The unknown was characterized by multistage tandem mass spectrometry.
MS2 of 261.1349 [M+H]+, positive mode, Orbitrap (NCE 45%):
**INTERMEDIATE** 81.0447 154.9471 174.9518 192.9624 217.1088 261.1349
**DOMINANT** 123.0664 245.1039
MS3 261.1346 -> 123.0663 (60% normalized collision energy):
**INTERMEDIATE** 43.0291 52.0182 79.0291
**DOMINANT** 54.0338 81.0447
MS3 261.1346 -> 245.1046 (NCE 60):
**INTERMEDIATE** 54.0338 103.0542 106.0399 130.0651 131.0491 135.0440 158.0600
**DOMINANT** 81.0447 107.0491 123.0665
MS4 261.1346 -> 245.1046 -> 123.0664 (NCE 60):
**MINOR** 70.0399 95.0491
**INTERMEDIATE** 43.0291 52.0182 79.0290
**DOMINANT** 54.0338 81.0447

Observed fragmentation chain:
C13H17N4O2+ -(C8H10O2)-> C5H7N4+
C13H17N4O2+ -(CH4)-> C12H13N4O2+ -(C7H6O2)-> C5H7N4+
1. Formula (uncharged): C13H16N4O2
2. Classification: Benzene and substituted derivatives / Methoxybenzenes
3. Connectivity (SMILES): COc1ccc(Cc2cnc(N)nc2N)cc1OC
4. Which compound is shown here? Diaveridine
